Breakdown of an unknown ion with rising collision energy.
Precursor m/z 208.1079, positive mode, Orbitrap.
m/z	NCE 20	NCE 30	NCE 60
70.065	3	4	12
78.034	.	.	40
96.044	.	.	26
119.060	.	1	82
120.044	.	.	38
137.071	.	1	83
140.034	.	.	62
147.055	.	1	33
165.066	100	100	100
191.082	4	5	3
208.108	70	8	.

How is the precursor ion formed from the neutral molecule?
[M+H]+
Assigned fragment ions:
165.066 C8H9N2O2+, 147.055 C8H7N2O+, 137.071 C7H9N2O+, 119.060 C7H7N2+, 96.044 C5H6NO+, 78.034 C5H4N+, 70.065 C4H8N+
Neutral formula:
C10H13N3O2
Best-matching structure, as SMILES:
N1CCN(c2ccc(C(=O)O)cn2)CC1
